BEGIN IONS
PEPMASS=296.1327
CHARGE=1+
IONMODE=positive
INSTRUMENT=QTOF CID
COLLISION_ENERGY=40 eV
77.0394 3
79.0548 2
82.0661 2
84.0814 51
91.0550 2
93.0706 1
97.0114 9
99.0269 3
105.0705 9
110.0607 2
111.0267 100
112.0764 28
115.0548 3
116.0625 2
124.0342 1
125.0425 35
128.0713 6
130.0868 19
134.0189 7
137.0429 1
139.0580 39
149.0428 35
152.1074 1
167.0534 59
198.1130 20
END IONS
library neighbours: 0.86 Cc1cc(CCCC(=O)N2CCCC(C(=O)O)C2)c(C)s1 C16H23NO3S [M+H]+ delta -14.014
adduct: [M+H]+
neutral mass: 295.1242
candidate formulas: C15H21NO3S (+4.1 ppm), C11H21NO8 (-4.4 ppm), C13H23F2NS2 (+4.8 ppm); 21 CHNOPSFCl formulas within 10 ppm
formula: C15H21NO3S
fragments: 167.0534 C9H11OS+, 139.0580 C8H11S+, 125.0425 C7H9S+, 111.0267 C6H7S+, 84.0814 C5H10N+
smiles: Cc1ccc(CCCC(=O)N2CCC(C)(C(=O)O)C2)s1
